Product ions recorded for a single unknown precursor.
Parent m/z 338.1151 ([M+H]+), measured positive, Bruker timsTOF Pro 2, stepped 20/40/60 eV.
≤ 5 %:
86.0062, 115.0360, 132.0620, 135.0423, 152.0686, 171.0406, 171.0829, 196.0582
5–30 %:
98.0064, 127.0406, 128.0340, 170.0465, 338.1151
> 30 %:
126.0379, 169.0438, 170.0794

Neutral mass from [M+H]+: 338.1151 - 1.0073 = 337.1078 Da.
Mass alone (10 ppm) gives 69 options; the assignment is C13H18F3N3O2S, error +1.9 ppm, RDBE 5.
Assign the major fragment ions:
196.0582 C7H9F3NO2+, loss of C6H10N2S
170.0794 C6H11F3NO+, loss of C7H8N2OS
152.0686 C6H9F3N+, loss of C7H10N2O2S
132.0620 C6H8F2N+, loss of C7H11FN2O2S
98.0064 C4H4NS+, loss of C9H15F3N2O2
Suggested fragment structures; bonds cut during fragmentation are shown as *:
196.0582 *C(=O)N1CCC(O)(C(F)(F)F)CC1
170.0794 *N1CCC(O)(C(F)(F)F)CC1
152.0686 *N1CCC(*)(C(F)(F)F)CC1
98.0064 *C(*)c1nccs1
The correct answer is 4-hydroxy-N-[1-(1,3-thiazol-2-yl)propyl]-4-(trifluoromethyl)piperidine-1-carboxamide, C13H18F3N3O2S, SMILES CCC(NC(=O)N1CCC(O)(C(F)(F)F)CC1)c1nccs1.
